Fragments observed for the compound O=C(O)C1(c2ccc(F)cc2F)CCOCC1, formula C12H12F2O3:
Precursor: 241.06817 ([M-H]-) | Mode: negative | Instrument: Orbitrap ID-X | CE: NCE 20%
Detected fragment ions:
109.00895 467
125.04017 59
127.01948 55
129.01520 40
137.04011 95
147.06096 39
151.05571 498
153.03505 81
153.07135 53
159.04440 112
161.06012 44
163.05571 204
175.05563 77
179.05057 316
181.02991 68
197.07735 767
221.06109 999
241.06731 51
